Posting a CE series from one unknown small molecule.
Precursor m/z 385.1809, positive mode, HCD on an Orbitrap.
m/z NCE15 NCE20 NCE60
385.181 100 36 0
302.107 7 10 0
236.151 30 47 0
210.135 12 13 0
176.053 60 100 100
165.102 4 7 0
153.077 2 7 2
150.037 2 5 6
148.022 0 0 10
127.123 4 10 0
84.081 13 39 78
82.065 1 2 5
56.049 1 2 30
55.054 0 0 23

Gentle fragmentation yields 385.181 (C19H25N6OS+) as the main ion, while stronger fragmentation makes 176.053 (C10H10NS+) the main ion.
{"adduct": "[M+H]+", "fragments": "302.107 C14H16N5OS+, 236.151 C11H18N5O+, 210.135 C9H16N5O+, 176.053 C10H10NS+, 148.022 C8H6NS+, 84.081 C5H10N+, 56.049 C3H6N+, 55.054 C4H7+", "formula": "C19H24N6OS", "smiles": "Cc1c(C(=O)NC(C)Cc2nc3ccccc3s2)nnn1C1CCNCC1"}
